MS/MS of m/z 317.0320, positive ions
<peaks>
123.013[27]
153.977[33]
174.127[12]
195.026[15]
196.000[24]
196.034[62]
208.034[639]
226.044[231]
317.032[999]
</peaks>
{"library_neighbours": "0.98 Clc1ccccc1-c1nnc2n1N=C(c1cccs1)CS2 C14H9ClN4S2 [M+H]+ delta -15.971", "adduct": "[M+H]+", "neutral_mass": "316.0253", "formula": "C14H9FN4S2", "smiles": "Fc1ccc(-c2nnc3n2N=C(c2cccs2)CS3)cc1", "instrument": "Orbitrap ID-X", "collision_energy": "NCE 20"}
